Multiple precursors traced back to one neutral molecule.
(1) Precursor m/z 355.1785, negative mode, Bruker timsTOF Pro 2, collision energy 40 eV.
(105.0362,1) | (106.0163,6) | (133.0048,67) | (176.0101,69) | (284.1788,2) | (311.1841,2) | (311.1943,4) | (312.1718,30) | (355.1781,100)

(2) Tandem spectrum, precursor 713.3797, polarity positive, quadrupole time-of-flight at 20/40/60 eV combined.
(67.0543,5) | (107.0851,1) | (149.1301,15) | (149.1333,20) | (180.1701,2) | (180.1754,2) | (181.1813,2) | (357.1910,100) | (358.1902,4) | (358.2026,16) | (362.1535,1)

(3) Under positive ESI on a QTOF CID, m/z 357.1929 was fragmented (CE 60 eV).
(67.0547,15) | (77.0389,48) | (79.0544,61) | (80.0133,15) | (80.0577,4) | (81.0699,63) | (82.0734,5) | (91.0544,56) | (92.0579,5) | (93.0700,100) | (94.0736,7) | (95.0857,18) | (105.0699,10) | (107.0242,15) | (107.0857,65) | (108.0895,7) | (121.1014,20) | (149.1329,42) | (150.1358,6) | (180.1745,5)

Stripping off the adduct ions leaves 356.1858 from 355.1785 as [M-H]-; 356.1862 from 713.3797 as [2M+H]+; 356.1856 from 357.1929 as [M+H]+.
MolecularFormula:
C19H24N4O3
Peak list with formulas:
from the [M-H]- precursor, 312.1718 C18H22N3O2-; 176.0101 C7H2N3O3-; 133.0048 C6HN2O2-; 106.0163 C5H2N2O-
Compound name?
N-[(adamantan-1-yl)methyl]-2-(5-cyano-2,6-dioxo-1,2,3,6-tetrahydropyrimidin-1-yl)-N-methylacetamide
Compound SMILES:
C12CC3CC(C1)CC(CN(C)C(=O)Cn1c(=O)[nH]cc(C#N)c1=O)(C3)C2
